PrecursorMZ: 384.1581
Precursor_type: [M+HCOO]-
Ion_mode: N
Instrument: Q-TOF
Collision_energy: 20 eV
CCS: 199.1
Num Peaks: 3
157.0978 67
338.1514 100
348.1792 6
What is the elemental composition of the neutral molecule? C16H22FN3O4. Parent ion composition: C17H23FN3O6-. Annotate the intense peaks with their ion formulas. 338.1514 C16H21FN3O4-, 157.0978 C7H13N2O2-. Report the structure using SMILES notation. c1(CNC(=O)N2CC(O)C(CC(=O)NC)C2)c(F)cccc1OC.
